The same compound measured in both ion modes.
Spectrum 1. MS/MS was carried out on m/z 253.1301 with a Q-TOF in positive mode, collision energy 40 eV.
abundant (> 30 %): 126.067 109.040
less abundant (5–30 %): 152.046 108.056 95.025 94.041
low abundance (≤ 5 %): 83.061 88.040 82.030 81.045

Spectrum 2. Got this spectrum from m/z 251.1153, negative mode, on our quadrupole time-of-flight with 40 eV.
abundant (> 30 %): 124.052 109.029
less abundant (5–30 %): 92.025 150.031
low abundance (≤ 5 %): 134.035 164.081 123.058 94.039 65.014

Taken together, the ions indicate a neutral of 252.1228 from 253.1301 as [M+H]+; 252.1226 from 251.1153 as [M-H]-.
formula	C11H16N4O3
fragments	from the [M-H]- precursor, 150.031 C6H4N3O2-, 134.035 C6H4N3O-, 124.052 C5H6N3O-, 109.029 C6H5O2-, 92.025 C4H2N3-
smiles	COc1nccc(NC(=O)N(CCO)C2CC2)n1
